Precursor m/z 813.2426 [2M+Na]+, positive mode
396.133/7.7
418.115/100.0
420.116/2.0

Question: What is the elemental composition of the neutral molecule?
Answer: C19H17F4N3O2
Question: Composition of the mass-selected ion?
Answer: C38H34F8N6NaO4+
Question: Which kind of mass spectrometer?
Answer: Bruker timsTOF Pro 2
Question: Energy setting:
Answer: 40 eV
Question: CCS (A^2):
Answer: 271.2
